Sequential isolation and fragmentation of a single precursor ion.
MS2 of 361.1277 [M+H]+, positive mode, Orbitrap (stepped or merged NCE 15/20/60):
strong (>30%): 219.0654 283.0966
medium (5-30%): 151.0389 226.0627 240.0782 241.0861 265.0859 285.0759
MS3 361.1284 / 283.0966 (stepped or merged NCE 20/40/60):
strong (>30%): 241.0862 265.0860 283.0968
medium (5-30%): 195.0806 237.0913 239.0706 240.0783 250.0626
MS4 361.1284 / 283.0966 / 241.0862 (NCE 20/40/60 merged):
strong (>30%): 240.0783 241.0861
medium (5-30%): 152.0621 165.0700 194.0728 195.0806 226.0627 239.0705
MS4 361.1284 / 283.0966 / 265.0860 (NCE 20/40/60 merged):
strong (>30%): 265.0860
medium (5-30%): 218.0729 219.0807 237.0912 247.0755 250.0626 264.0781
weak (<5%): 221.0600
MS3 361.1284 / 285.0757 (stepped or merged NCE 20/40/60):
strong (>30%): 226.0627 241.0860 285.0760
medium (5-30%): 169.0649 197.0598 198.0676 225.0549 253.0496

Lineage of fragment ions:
C19H21O7+, minus C2H6O3 gives C17H15O4+, minus C2H2O gives C15H13O3+
C19H21O7+, minus C2H6O3 gives C17H15O4+, minus H2O gives C17H13O3+
C19H21O7+, minus C3H8O2 gives C16H13O5+
Anyone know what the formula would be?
C19H20O7
Chemotaxonomic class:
Organoheterocyclic compounds / Benzofurans
Translate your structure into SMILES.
C1(C(=O)OC)C(CC(C)=O)C=CC(O)C12Oc1cc(C)cc(O)c1C2=O
